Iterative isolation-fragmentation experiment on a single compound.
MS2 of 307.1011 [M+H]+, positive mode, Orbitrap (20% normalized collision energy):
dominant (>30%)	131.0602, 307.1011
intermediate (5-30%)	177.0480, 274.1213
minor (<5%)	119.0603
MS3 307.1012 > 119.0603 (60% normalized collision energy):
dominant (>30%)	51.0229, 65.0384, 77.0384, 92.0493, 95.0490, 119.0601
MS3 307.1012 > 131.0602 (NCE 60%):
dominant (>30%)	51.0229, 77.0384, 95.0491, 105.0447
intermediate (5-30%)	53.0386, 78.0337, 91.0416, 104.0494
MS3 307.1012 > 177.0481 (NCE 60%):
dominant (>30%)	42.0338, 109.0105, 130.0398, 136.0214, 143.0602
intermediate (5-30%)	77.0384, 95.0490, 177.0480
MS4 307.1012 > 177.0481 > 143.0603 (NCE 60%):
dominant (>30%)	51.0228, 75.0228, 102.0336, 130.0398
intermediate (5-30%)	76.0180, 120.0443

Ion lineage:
C17H15N4S+ -(C10H8N2S)-> C7H7N2+
C17H15N4S+ -(C9H8N2S)-> C8H7N2+
C17H15N4S+ -(C8H6N2)-> C9H9N2S+ -(H2S)-> C9H7N2+
- Which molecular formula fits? C17H14N4S
- Write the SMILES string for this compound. Cc1nc(SCc2nc3ccccc3[nH]2)c2ccccc2n1
